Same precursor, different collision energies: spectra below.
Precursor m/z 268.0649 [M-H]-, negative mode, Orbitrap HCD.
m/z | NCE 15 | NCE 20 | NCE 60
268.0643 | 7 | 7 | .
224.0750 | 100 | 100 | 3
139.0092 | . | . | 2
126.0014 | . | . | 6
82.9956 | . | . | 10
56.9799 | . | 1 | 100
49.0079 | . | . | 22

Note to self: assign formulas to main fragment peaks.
224.0750 C11H14NO2S-; 82.9956 C4H3S-
Give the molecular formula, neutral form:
C12H15NO4S
Best-matching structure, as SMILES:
O=C(O)c1ccc(C(=O)NCC2CCCOC2)s1
